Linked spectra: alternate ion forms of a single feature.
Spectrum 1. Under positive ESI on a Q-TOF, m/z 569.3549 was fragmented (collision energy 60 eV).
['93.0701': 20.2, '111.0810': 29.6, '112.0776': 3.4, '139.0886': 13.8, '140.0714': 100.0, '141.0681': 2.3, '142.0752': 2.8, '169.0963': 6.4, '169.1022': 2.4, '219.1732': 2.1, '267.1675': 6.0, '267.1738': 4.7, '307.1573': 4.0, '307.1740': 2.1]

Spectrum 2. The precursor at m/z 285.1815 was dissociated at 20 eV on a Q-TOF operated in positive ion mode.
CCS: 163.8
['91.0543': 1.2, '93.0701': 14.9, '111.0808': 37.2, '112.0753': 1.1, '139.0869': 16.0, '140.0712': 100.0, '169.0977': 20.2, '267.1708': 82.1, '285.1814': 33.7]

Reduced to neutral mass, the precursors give 284.1738 from 569.3549 as [2M+H]+, 284.1742 from 285.1815 as [M+H]+.
Neutral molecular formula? C14H24N2O4. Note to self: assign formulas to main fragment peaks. from the [2M+H]+ precursor, 140.0714 C7H10NO2+, 139.0886 C7H11N2O+, 112.0776 C6H10NO+, 111.0810 C7H11O+, 93.0701 C7H9+. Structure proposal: N1(C)CCC(C(=O)NCC(CC(C)C)C(=O)O)CC1=O.
